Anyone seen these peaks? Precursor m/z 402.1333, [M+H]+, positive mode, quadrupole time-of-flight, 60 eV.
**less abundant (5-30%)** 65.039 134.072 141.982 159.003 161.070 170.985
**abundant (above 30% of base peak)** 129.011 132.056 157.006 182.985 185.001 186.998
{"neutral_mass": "401.1255", "precursor_ion": "C19H21ClN5O3+", "fragments": "185.001 C8H6ClO3+, 157.006 C7H6ClO2+, 129.011 C6H6ClO+", "formula": "C19H20ClN5O3", "rdbe": "12", "groups": "amide; methoxy; benzene ring; aryl chloride", "smiles": "COc1cc(C(=O)Nc2ccc(-n3cnnn3)cc2)cc(Cl)c1OCC(C)C", "name": "3-chloro-5-methoxy-4-(2-methylpropoxy)-N-[4-(1H-1,2,3,4-tetrazol-1-yl)phenyl]benzamide"}
